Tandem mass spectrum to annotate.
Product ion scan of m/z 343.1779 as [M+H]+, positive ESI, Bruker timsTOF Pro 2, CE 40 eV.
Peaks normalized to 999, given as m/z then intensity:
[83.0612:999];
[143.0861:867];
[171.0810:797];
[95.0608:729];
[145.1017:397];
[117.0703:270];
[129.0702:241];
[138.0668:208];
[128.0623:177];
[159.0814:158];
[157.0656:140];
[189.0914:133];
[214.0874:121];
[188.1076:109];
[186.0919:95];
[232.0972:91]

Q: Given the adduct [M+H]+, what is the neutral mass? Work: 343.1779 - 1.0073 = 342.1706 Da.
46 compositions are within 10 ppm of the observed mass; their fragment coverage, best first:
C11H22N10OS +2.2 ppm, 100%
C18H22N4O3 +4.2 ppm, 100%
C12H23N8O2P +7.2 ppm, 100%
C15H24ClFN6 -8.4 ppm, 98%
C13H20F2N8O -6.4 ppm, 96%
Tie-break: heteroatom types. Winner C18H22N4O3 (+4.2 ppm, RDBE 10); runner-up C11H22N10OS needs more element kinds.
Fragment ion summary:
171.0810 C12H11O+, loss of C6H12N4O2
145.1017 C11H13+, loss of C7H10N4O3
143.0861 C11H11+, loss of C7H12N4O3
129.0702 C10H9+, loss of C8H14N4O3
117.0703 C9H9+, loss of C9H14N4O3
95.0608 C5H7N2+, loss of C13H16N2O3
83.0612 C4H7N2+, loss of C14H16N2O3
Product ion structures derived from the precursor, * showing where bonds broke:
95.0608 *Cc1cnn(C)c1
83.0612 *c1cnn(C)c1
This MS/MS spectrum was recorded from Cn1cc(CNC(=O)N2CCC(c3ccccc3C(=O)O)CC2)cn1, which has the formula C18H22N4O3.
